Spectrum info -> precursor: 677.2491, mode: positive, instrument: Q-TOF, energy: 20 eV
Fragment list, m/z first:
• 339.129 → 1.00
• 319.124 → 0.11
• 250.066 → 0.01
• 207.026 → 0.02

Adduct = [2M+H]+
Neutral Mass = 338.1213
Formula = C15H19FN4O2S
Fragments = 339.129 C15H20FN4O2S+
